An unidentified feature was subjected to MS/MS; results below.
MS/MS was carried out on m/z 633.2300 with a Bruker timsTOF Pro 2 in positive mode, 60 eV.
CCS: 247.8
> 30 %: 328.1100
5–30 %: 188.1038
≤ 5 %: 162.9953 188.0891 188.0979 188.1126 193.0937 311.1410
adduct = [2M+Na]+
formula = C15H19N3O2S
smiles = CCOC(CNC(=O)NCc1nccs1)c1ccccc1
